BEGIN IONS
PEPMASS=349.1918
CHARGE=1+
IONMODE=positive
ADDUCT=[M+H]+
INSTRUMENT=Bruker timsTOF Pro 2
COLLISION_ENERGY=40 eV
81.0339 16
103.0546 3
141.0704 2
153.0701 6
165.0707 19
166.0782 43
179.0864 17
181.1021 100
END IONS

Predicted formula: C22H24N2O2. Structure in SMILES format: CC(NCC(=O)N(C)Cc1ccco1)c1ccc(-c2ccccc2)cc1.
